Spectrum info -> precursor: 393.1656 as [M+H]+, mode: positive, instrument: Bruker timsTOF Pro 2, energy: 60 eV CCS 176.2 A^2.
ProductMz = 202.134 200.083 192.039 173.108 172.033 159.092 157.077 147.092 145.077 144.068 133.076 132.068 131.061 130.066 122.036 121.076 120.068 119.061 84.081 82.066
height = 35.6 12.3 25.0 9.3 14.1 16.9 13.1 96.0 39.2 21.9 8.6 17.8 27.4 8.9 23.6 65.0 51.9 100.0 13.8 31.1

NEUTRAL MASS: 392.1572
DIAGNOSTIC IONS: 84.081 = tetrahydropyridinium (piperidine type)
FORMULA: C18H19F3N6O
GROUPS: urea; pyridine; piperidine; pyrazole; trifluoromethyl
SMILES: O=C(Nc1cnn(CC(F)(F)F)c1)N1CCC(c2c[nH]c3ncccc23)CC1
